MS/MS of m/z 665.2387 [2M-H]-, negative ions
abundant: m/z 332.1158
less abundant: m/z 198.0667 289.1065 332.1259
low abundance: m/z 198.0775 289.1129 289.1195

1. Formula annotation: C18H15N5O2
2. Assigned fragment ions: 332.1158 C18H14N5O2-, 198.0667 C11H8N3O-
3. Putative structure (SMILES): c1cc(NC(=O)c2cc(-c3ccco3)[nH]n2)cc(-c2ncc(C)[nH]2)c1
4. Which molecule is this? 5-(furan-2-yl)-N-[3-(5-methyl-1H-imidazol-2-yl)phenyl]-1H-pyrazole-3-carboxamide
5. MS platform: Bruker timsTOF Pro 2
6. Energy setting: 40 eV
7. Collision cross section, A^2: 260.8
